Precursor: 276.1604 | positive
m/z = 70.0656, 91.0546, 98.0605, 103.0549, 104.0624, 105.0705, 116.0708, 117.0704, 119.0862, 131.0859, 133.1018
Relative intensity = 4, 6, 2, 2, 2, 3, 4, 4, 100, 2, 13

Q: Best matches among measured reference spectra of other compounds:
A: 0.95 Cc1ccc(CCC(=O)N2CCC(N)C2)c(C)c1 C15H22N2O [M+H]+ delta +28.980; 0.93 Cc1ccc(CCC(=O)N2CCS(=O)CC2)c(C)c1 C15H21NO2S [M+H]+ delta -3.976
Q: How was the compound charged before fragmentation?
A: [M+H]+
Q: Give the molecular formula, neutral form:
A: C16H21NO3
Q: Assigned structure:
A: N(C(=O)CCc1ccc(C)cc1C)C1(C(=O)O)CCC1
Q: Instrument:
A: Bruker timsTOF Pro 2
Q: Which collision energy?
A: 40 eV
